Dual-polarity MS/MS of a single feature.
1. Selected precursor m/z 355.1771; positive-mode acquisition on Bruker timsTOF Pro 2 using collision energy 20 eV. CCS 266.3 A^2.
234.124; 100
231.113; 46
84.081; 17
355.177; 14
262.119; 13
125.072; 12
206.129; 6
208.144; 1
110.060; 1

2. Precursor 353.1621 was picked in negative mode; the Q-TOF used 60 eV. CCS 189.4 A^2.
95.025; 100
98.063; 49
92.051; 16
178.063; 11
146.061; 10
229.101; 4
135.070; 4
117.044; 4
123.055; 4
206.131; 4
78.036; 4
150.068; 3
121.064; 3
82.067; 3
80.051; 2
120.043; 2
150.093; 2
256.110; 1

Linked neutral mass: 354.1698 from 355.1771 as [M+H]+, 354.1694 from 353.1621 as [M-H]-
Question: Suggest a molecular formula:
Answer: C19H22N4O3
Question: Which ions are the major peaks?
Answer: from the [M-H]- precursor, 178.063 C8H8N3O2-; 146.061 C9H8NO-; 117.044 C7H5N2-; 95.025 C4H3N2O-; 92.051 C6H6N-
Question: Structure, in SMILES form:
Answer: O=C(Nc1ccccc1)C(=O)N1CCCCC1c1nnc(C2CCC2)o1
